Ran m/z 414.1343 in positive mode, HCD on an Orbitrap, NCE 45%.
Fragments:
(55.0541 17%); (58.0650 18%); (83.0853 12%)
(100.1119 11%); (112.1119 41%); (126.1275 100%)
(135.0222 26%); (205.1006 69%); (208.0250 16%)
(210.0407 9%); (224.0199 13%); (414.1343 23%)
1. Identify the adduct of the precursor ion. [M+H]+
2. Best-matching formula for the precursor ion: C18H28N3O2S3+
3. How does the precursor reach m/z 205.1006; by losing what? C10H11NS2
4. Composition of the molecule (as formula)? C18H27N3O2S3
5. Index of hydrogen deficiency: 7
6. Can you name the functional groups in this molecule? tertiary amine; sulfonamide; piperidine; thiophene; thiazole
7. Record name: N-[2-(2-METHYLPIPERIDIN-1-YL)ETHYL]-5-[4-(PROPAN-2-YL)-1,3-THIAZOL-2-YL]THIOPHENE-2-SULFONAMIDE
8. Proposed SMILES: CC(C)c1csc(-c2ccc(S(=O)(=O)NCCN3CCCCC3C)s2)n1
